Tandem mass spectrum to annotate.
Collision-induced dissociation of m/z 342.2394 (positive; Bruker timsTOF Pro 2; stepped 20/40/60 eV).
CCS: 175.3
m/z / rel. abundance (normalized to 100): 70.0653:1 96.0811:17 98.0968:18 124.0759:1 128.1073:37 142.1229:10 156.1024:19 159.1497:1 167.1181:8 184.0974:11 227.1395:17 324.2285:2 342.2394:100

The [M+H]+ assignment implies a neutral mass of 342.2394 - 1.0073 = 341.2321 Da.
Q: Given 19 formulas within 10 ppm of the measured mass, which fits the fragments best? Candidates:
C17H31N3O4 +2.0 ppm, 100%
C13H27N9O2 +9.8 ppm, 79%
C22H31NO2 -9.8 ppm, 73%
Highest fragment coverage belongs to C17H31N3O4, which deviates by +2.0 ppm and has RDBE 4.
With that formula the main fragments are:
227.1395 C11H19N2O3+, loss of C6H13NO
184.0974 C9H14NO3+, loss of C8H18N2O
156.1024 C8H14NO2+, loss of C9H18N2O2
142.1229 C8H16NO+, loss of C9H16N2O3
128.1073 C7H14NO+, loss of C10H18N2O3
98.0968 C6H12N+, loss of C11H20N2O4
96.0811 C6H10N+, loss of C11H22N2O4
Likely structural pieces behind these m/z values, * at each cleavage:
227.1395 *CCNC(=O)CN1CCCCC(OC)C1=O
184.0974 *C(=O)CN1CCCCC(OC)C1=O
156.1024 *CN1CCCCC(OC)C1=O
142.1229 *CCN1CCOCC1(C)C
Match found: C17H31N3O4 / COC1CCCCN(CC(=O)NCCN2CCOCC2(C)C)C1=O
